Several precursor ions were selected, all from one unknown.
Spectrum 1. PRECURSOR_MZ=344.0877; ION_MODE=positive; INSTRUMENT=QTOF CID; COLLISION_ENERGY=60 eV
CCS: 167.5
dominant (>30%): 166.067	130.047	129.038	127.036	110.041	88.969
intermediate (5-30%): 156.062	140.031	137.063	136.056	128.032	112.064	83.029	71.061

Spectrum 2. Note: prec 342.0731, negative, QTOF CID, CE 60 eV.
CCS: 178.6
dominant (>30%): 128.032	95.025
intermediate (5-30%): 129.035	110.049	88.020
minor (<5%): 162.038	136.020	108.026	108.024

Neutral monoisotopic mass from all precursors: 343.0804 from 344.0877 as [M+H]+; 343.0804 from 342.0731 as [M-H]-.
Which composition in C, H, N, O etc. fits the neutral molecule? C14H15F2N3O3S
Which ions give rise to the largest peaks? from the [M+H]+ precursor, 166.067 C9H9FNO+; 130.047 C6H6F2N+; 128.032 C6H4F2N+; 112.064 C5H8N2O+; 71.061 C3H7N2+
Inferred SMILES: CCc1noc(CS(=O)C(C)C(=O)Nc2c(F)cccc2F)n1
Which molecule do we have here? N-(2,6-difluorophenyl)-2-[(3-ethyl-1,2,4-oxadiazol-5-yl)methanesulfinyl]propanamide
